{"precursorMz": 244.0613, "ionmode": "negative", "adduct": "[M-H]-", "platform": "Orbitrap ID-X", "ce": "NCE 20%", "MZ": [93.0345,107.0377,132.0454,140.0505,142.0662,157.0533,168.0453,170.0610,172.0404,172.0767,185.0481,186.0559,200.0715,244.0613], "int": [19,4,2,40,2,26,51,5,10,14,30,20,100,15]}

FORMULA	C13H11NO4
PRECURSOR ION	C13H10NO4-
FRAGMENTS	200.0715 C12H10NO2-, 185.0481 C11H7NO2-, 168.0453 C11H6NO-, 157.0533 C10H7NO-, 140.0505 C10H6N-
SMILES	COc1ccccc1-n1cc(C(=O)O)ccc1=O
NAME	1-(2-methoxyphenyl)-6-oxo-1,6-dihydropyridine-3-carboxylic acid
